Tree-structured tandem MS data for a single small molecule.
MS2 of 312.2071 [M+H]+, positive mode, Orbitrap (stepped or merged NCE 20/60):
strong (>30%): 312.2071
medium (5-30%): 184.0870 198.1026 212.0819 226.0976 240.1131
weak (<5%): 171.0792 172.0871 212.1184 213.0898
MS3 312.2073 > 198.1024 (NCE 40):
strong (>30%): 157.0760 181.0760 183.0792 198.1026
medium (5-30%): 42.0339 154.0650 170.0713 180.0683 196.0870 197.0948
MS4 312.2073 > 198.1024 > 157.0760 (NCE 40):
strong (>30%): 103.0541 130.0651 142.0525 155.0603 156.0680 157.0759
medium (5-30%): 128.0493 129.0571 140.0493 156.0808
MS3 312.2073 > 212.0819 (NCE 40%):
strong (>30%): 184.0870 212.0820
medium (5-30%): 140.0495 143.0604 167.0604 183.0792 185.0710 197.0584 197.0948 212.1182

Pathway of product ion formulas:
C19H26N3O+ -(C7H14O)-> C12H12N3+ -(C2H3N)-> C10H9N2+
C19H26N3O+ -(C7H16)-> C12H10N3O+
Candidate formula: C19H25N3O. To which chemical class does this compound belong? Pyridines and derivatives / 3-pyridinecarbonitriles. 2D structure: CCCCCc1nc(N)c(C#N)c(-c2ccco2)c1CCCC.
